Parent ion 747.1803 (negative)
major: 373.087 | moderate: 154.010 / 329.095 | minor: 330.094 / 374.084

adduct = [2M-H]-
formula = C18H18N2O5S
instrument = Bruker timsTOF Pro 2
collision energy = 40 eV
ccs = 251.3
